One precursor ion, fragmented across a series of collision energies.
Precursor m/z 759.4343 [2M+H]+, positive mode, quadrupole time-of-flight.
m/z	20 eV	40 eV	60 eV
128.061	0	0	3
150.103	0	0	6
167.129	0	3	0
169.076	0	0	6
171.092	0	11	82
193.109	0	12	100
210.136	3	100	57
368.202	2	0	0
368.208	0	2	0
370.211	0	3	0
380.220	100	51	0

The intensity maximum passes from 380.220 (C20H26N7O+) at low energy to 193.109 (C9H13N4O+) at high energy.
Formula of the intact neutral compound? C20H25N7O. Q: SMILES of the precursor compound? CC(NC(=O)N1CCC(c2nncn2C)CC1)c1ccc(-n2cccn2)cc1.
